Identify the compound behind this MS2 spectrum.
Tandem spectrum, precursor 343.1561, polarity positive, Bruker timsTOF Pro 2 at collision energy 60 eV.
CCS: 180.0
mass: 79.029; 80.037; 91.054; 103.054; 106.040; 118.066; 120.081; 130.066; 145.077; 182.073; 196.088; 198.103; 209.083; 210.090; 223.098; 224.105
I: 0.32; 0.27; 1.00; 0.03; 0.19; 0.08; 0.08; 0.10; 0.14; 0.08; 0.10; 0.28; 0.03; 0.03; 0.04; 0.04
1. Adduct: [M+H]+
2. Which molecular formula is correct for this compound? C21H18N4O
3. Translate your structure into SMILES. C(C(=O)Nc1c(-c2ccc(C)cc2)nc2ncccn12)c1ccccc1
4. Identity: N-[2-(4-methylphenyl)imidazo[1,2-a]pyrimidin-3-yl]-2-phenylacetamide
